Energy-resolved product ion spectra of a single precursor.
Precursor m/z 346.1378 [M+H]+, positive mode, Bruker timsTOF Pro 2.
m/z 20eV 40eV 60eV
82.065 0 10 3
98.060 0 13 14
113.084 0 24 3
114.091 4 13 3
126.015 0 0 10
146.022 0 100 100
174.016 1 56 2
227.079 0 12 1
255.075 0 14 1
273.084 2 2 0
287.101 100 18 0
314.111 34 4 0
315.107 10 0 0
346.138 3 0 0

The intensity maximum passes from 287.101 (C13H14F3N2O2+) at low energy to 146.022 (C6H3F3N+) at high energy.
What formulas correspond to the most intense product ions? 314.111 C14H15F3N3O2+; 287.101 C13H14F3N2O2+; 255.075 C12H10F3N2O+; 227.079 C11H10F3N2+; 174.016 C7H3F3NO+; 146.022 C6H3F3N+; 114.091 C6H12NO+; 113.084 C6H11NO+
Give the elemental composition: C15H18F3N3O3
Enter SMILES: CNC(=O)C1(COC)CCCN1C(=O)c1ncccc1C(F)(F)F
